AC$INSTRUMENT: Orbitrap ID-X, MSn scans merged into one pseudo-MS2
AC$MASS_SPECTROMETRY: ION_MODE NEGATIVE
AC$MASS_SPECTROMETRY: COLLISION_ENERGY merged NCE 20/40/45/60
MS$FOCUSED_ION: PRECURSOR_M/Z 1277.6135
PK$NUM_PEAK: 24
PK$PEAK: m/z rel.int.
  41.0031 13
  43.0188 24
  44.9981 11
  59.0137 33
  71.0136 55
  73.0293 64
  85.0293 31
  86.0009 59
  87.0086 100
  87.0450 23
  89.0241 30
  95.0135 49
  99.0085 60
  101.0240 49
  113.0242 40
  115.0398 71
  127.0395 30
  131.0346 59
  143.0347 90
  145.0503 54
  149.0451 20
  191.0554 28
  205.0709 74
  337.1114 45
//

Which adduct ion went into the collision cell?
[M-H]-
Which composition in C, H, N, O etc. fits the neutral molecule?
C61H98O28
Main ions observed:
205.0709 C8H13O6-; 143.0347 C6H7O4-; 115.0398 C5H7O3-; 87.0086 C3H3O3-; 73.0293 C3H5O2-
Which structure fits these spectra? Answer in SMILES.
CC(=O)OC1CC2(C)C3(C)CCC4C(C)(C)C(OC5OC(C(=O)O)C(O)C(OC6OC(CO)C(O)C(O)C6OC6OC(C)C(O)C(O)C6OC6OCC(O)(CO)C6O)C5OC5OC(CO)C(O)C(O)C5O)CCC4(C)C3CCC23OCC12CCC(C)(C)CC23
